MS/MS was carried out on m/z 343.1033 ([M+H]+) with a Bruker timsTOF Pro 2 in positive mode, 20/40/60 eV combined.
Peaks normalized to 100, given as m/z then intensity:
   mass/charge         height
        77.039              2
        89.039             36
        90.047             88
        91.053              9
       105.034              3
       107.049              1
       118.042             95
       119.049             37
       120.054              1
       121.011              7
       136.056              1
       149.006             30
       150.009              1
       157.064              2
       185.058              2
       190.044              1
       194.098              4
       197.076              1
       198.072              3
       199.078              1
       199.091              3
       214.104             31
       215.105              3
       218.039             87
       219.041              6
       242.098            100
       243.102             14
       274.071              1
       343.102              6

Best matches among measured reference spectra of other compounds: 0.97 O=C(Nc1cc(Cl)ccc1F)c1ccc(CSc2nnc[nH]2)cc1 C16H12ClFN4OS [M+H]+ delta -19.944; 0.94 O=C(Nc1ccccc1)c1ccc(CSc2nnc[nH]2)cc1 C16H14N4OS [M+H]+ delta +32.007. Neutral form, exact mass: 342.0951. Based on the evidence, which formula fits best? C17H15FN4OS. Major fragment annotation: 242.098 C15H13FNO+; 218.039 C10H8N3OS+; 89.039 C7H5+. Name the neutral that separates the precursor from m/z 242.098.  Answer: C2H3N3S. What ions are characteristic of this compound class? 105.034 = benzoyl, 77.039 = phenyl. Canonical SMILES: Cc1ccc(NC(=O)c2ccc(CSc3nnc[nH]3)cc2)c(F)c1.
